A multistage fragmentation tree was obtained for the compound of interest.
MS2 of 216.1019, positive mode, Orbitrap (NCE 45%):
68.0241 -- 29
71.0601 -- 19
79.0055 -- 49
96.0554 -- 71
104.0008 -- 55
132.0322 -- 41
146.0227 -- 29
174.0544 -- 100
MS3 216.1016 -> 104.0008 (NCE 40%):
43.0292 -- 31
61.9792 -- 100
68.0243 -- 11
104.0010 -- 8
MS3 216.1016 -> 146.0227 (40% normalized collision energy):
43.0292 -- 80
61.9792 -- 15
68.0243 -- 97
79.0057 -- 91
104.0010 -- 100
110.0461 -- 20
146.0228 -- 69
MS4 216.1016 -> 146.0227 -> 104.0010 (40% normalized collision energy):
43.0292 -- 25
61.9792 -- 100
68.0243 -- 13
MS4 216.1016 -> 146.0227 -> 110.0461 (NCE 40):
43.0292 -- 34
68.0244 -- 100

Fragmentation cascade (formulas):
C8H15ClN5+ -(C5H10)-> C3H5ClN5+ -(CH2N2)-> C2H3ClN3+
C8H15ClN5+ -(C5H10)-> C3H5ClN5+ -(ClH)-> C3H4N5+
{"adduct": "[M+H]+", "formula": "C8H14ClN5", "name": "atrazine", "smiles": "CCNc1nc(Cl)nc(NC(C)C)n1"}
